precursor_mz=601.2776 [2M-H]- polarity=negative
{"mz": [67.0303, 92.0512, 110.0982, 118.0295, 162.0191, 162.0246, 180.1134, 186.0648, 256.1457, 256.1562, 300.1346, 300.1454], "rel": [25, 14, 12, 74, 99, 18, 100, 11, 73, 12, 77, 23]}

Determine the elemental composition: C16H19N3O3. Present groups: carboxylic acid, amide, benzene ring, pyrazole. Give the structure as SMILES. CCC(CC)n1nccc1C(=O)Nc1cccc(C(=O)O)c1. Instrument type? Bruker timsTOF Pro 2. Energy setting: 60 eV. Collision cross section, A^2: 251.8.
